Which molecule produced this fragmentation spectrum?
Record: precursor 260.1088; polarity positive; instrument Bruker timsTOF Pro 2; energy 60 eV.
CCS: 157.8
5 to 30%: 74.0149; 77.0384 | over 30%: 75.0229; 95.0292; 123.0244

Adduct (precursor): [M+H]+. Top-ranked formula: C15H14FNO2. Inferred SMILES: COCc1ccc(NC(=O)c2ccccc2F)cc1.
